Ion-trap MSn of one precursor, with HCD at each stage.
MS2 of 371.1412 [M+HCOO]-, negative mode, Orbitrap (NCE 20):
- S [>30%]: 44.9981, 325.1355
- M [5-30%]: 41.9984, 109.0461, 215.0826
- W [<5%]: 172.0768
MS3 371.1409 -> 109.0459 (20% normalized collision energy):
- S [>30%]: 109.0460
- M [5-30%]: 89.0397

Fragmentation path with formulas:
C20H20FN2O4- -(C13H14N2O4)-> C7H6F-
formula: C19H19FN2O2
smiles: O=C(Cc1cccc(F)c1)NC1CCC(=O)NC1c1ccccc1
name: rac-2-(3-fluorophenyl)-N-[(2R,3S)-6-oxo-2-phenylpiperidin-3-yl]acetamide
